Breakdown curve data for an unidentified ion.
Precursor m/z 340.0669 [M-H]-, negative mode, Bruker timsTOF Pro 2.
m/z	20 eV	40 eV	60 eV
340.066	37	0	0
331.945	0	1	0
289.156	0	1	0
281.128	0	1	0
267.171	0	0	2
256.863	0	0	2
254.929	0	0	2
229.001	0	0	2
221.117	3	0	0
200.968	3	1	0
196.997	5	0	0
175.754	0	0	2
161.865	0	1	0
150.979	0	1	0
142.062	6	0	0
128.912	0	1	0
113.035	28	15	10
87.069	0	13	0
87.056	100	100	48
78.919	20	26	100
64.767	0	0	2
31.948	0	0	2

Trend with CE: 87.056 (C3H7N2O-) dominant early, 78.919 (Br-) dominant late.
- Major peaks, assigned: 113.035 C4H5N2O2-; 87.056 C3H7N2O-; 78.919 Br-
- Which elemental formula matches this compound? C14H20BrN3O2
- Resolved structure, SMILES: CNC(=O)CNC(=O)NCC(C)(C)c1cccc(Br)c1
